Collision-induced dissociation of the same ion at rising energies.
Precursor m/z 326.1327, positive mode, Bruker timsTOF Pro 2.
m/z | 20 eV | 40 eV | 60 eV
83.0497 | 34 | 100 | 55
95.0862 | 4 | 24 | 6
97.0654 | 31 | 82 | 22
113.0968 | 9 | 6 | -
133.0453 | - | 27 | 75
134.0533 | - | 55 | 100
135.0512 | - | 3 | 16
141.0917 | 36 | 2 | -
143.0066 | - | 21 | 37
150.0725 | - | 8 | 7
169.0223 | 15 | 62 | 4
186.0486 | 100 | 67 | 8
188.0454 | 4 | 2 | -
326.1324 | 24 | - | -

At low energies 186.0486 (C9H10ClFN+) dominates the spectrum; 134.0533 (C9H7F+) does so at high energies.
ADDUCT	[M+H]+
FRAGMENTS	186.0486 C9H10ClFN+, 169.0223 C9H7ClF+, 143.0066 C7H5ClF+, 141.0917 C8H13O2+, 134.0533 C9H7F+, 133.0453 C9H6F+, 97.0654 C6H9O+, 95.0862 C7H11+
FORMULA	C17H21ClFNO2
SMILES	CC(C(=O)NC1CC1c1c(F)cccc1Cl)C1CCOCC1
